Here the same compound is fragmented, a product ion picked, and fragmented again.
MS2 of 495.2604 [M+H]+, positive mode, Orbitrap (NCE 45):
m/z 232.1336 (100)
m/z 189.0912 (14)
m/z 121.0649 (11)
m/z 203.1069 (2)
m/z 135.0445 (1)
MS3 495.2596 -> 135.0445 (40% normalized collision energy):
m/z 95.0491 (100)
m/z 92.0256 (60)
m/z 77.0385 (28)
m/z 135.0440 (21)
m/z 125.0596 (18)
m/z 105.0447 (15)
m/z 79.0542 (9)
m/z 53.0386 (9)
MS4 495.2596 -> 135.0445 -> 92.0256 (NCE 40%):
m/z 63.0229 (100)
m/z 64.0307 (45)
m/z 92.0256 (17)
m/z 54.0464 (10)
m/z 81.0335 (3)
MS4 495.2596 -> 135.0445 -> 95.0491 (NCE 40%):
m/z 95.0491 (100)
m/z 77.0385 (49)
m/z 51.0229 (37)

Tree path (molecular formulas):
C27H35N4O5+ -(C19H28N4O3)-> C8H7O2+ -(C2H3O)-> C6H4O+
C27H35N4O5+ -(C19H28N4O3)-> C8H7O2+ -(C2O)-> C6H7O+
Question: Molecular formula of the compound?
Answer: C27H34N4O5
Question: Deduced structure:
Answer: COc1ccc(C(=O)C2CCN(CC(=O)N(Cc3nc4c(c(=O)[nH]3)COCC4)CC3CC3)CC2)cc1
Question: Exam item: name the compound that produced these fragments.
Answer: NVP-TNKS656
